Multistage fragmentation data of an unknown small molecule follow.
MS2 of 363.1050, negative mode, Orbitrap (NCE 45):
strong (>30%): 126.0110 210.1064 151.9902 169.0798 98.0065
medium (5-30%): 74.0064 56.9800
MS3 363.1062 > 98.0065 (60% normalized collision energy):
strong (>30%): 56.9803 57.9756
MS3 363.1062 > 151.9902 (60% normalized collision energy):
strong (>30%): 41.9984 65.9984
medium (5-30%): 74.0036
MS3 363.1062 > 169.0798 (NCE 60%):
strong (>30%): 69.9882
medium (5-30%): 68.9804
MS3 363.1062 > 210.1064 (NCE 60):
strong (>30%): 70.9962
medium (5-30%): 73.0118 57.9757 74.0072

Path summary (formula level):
C17H20ClN4OS- -(C13H16ClN3O)-> C4H4NS-
C17H20ClN4OS- -(C10H17N3S)-> C7H3ClNO-
C17H20ClN4OS- -(C9H7ClN2O)-> C8H13N2S-
C17H20ClN4OS- -(C7H4ClNO)-> C10H16N3S-
Q: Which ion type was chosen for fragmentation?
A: [M-H]-
Q: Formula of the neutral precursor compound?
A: C17H21ClN4OS
Q: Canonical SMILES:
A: C1CCN(C(=O)Nc2cccc(Cl)c2)CCN1Cc1csc(C)n1
